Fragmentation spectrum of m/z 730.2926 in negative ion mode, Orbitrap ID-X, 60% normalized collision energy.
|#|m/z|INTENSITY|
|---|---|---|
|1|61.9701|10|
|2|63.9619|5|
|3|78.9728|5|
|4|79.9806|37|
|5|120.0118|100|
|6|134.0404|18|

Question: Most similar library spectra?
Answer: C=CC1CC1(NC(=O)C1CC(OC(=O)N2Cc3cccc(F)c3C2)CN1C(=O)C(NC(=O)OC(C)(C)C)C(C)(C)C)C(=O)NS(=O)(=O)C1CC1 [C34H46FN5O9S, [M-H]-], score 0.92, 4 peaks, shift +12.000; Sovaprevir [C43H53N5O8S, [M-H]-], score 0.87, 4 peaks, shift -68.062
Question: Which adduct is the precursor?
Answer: [M-H]-
Question: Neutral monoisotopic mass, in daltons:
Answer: 731.3000
Question: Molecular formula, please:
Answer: C35H46FN5O9S
Question: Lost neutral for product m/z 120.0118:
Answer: C32H39FN4O7
Question: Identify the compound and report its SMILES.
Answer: CC(C)(C)OC(=O)NC1CCCCCC=CC2CC2(C(=O)NS(=O)(=O)C2CC2)NC(=O)C2CC(OC(=O)N3Cc4cccc(F)c4C3)CN2C1=O
Question: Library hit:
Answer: Danoprevir
